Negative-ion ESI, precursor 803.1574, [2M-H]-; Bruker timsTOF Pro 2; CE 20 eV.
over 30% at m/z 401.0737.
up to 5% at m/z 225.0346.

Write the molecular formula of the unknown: C18H18N4O3S2. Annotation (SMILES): Cc1cc(S(N)(=O)=O)ccc1CNC(=O)Nc1ncc(-c2ccccc2)s1.
